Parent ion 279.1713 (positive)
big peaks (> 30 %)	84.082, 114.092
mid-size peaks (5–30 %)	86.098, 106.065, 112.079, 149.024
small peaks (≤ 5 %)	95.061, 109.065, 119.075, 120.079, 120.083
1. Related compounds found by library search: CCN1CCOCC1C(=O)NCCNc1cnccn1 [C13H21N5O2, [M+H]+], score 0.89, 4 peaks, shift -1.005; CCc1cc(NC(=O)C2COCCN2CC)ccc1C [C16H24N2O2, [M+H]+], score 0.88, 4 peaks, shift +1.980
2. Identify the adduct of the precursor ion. [M+H]+
3. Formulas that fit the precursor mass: C15H22N2O3 (+3.5 ppm), C13H24F2N2S (+4.3 ppm), C10H23ClN6O (+6.6 ppm), C8H19FN8O2 (+9.1 ppm); 14 CHNOPSFCl formulas within 10 ppm
4. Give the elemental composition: C15H22N2O3
5. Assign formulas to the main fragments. 114.092 C6H12NO+, 106.065 C7H8N+, 86.098 C5H12N+, 84.082 C5H10N+
6. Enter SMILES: CCN1CCOC(C(=O)Nc2ccc(CCO)cc2)C1
7. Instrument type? Bruker timsTOF Pro 2
8. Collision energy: 40 eV
